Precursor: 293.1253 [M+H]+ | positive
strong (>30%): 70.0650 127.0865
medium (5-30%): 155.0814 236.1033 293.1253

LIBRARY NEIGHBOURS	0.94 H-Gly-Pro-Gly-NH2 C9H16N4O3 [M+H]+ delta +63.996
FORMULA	C13H16N4O4
SMILES	C1CCN(C(=O)CN)C1C(=O)Nc1ccc([N+](=O)[O-])cc1
INSTRUMENT	Orbitrap ID-X, MSn scans merged into one pseudo-MS2
COLLISION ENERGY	NCE 15/20/40/60 merged
